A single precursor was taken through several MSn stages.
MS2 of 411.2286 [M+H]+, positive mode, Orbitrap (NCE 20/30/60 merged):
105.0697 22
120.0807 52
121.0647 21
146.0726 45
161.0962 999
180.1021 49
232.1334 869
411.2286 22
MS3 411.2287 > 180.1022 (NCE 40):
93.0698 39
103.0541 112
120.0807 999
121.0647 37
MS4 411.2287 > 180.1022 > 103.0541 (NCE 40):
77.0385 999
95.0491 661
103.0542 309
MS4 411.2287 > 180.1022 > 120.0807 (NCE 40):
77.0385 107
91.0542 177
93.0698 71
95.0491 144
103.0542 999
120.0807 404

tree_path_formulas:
C24H31N2O4+ -(C14H17NO2)-> C10H14NO2+ -(C2H7NO2)-> C8H7+
C24H31N2O4+ -(C14H17NO2)-> C10H14NO2+ -(C2H4O2)-> C8H10N+
Which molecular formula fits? C24H30N2O4. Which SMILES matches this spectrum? c1(C(C)(C)C)ccc(C(=O)NCCC(=O)NC(Cc2ccccc2)C(=O)OC)cc1.
